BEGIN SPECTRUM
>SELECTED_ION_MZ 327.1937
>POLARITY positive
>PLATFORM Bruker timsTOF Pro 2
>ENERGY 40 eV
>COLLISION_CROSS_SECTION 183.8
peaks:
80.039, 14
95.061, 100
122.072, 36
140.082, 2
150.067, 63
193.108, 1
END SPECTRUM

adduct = [M+H]+
neutral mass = 326.1855
precursor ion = C17H23N6O+
formula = C17H22N6O
smiles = C1CN(Cc2ccncc2)CCN1C(=O)c1cnc(N(C)C)cn1
